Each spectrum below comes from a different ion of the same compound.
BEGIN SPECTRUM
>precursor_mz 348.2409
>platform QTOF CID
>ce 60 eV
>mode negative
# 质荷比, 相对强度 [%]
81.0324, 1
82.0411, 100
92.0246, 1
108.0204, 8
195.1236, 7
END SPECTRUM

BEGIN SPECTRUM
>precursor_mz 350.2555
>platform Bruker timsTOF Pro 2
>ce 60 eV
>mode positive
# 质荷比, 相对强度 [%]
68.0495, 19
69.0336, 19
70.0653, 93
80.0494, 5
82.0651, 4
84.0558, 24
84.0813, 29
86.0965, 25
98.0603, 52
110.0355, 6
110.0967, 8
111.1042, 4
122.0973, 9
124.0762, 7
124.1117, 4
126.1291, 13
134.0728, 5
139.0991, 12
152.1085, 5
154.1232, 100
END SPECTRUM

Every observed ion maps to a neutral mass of 349.2482 from 348.2409 as [M-H]-, 349.2482 from 350.2555 as [M+H]+.
Formula: C18H31N5O2
Fragments: from the [M-H]- precursor, 195.1236 C9H15N4O-; 108.0204 C4H2N3O-; 82.0411 C3H4N3-
Smiles: C(C(C)C)N1CCC(C(=O)NC(CC(C)C)C(=O)Nc2cc[nH]n2)C1
